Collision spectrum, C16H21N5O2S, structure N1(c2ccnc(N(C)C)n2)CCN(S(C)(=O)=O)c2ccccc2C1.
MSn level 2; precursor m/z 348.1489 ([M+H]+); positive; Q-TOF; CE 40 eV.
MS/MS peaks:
112.088	2
122.072	8	C6H8N3+
123.077	8
130.066	5	C9H8N+
131.074	13	C9H9N+
138.091	4
139.099	44	C6H11N4+
151.098	100	C7H11N4+
227.130	7	C13H15N4+
240.135	3
241.145	25	C14H17N4+
254.140	16	C14H16N5+
268.156	59	C15H18N5+
348.149	6	C16H22N5O2S+
Collision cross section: 172.9
